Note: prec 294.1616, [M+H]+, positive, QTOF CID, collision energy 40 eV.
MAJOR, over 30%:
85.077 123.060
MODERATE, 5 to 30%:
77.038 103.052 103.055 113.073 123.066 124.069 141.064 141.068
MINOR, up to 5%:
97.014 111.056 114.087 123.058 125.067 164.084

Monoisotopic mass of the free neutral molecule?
293.1540
Which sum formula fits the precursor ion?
C15H21FN3O2+
What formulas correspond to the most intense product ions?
124.069 C8H9F+; 123.060 C8H8F+; 113.073 C5H9N2O+; 85.077 C4H9N2+; 77.038 C6H5+
Composition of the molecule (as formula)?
C15H20FN3O2
functional_groups:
amide; lactam; secondary amine; benzene ring; piperazine; aryl fluoride
Which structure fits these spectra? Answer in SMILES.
CC(c1ccccc1F)N(C)C(=O)CN1CCNCC1=O
